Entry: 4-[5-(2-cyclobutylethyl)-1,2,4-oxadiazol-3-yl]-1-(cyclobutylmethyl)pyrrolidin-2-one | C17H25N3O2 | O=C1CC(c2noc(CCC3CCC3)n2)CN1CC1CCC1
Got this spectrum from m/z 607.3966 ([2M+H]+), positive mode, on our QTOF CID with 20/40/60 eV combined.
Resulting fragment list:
mz | Int. | Annotation
126.067 | 12 | C5H8N3O+
194.129 | 17 | C10H16N3O+
236.139 | 3 | C12H18N3O2+
262.192 | 6 | C15H24N3O+
304.203 | 100 | C17H26N3O2+
Collision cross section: 255.0
